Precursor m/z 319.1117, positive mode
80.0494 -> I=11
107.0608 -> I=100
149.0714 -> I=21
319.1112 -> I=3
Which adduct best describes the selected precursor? [M+H]+. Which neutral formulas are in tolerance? C8H20ClFN6O2S (+1.0 ppm), C16H18N2O3S (+1.9 ppm), C8H14F4N6O3 (-6.1 ppm), C13H22N2O3S2 (-8.7 ppm), C9H19FN2O9 (-9.5 ppm); 64 CHNOPSFCl formulas within 10 ppm. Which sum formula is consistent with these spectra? C16H18N2O3S. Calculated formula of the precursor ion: C16H19N2O3S+. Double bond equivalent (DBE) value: 9. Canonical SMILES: CC(=O)Nc1ccc(NS(=O)(=O)c2ccc(C)cc2C)cc1. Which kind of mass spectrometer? Bruker timsTOF Pro 2. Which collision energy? 20/40/60 eV combined. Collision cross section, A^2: 182.7.
